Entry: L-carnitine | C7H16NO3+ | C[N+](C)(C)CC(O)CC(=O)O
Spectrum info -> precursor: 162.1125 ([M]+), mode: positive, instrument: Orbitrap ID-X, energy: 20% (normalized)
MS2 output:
162.1124 100 C7H16NO3+
103.0387 23 C4H7O3+
102.0911 6 C5H12NO+
85.0281 4 C4H5O2+
60.0805 19 C3H10N+
